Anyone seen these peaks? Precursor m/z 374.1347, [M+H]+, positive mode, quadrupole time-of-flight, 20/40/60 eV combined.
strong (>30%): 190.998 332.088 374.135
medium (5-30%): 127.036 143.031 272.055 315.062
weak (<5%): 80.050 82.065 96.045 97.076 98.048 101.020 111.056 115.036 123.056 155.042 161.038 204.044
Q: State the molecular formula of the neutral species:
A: C16H21F2N3O3S
Q: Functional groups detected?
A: sulfonamide; urea; benzene ring; piperidine; aryl fluoride
Q: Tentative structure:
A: c1c(C)c(F)cc(F)c1S(=O)(=O)N1CCC2C(C1)NC(=O)N2C(C)C
Q: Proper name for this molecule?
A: (3aR,7aS)-5-(2,4-difluoro-5-methylbenzenesulfonyl)-1-(propan-2-yl)-octahydro-1H-imidazo[4,5-c]pyridin-2-one
